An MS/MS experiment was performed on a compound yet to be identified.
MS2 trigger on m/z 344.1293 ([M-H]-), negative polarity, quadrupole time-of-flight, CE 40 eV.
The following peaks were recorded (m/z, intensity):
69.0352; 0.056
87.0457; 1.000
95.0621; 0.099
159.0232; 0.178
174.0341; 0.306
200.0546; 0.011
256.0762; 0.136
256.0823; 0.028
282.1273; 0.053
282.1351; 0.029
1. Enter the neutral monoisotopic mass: 345.1358
2. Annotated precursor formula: C14H22N3O5S-
3. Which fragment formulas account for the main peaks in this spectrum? 282.1273 C13H20N3O2S-; 256.0762 C10H14N3O3S-; 174.0341 C5H8N3O2S-; 159.0232 C5H7N2O2S-; 95.0621 C5H7N2-; 87.0457 C4H7O2-; 69.0352 C4H5O-
4. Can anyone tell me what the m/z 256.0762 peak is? C10H14N3O3S-
5. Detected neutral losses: C4H8O2 (C4H8O2) to 256.0762
6. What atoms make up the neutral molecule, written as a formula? C14H23N3O5S
7. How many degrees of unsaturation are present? 5
8. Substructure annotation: carboxylic acid, alcohol, sulfonamide, piperidine, pyrazole
9. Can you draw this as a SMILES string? Cc1cnn(C)c1S(=O)(=O)N1CCC(O)(C(C)(C)C(=O)O)CC1
